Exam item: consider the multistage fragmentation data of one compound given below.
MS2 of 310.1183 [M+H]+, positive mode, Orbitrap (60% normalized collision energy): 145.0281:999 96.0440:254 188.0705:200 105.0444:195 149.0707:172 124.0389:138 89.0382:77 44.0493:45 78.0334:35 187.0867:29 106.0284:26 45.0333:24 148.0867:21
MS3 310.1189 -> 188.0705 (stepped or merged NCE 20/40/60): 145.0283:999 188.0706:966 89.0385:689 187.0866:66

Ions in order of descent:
C17H16N3O3+ -(C6H6N2O)-> C11H10NO2+
formula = C17H15N3O3
smiles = O=C(NCCNC(=O)c1cc2ccccc2o1)c1ccccn1
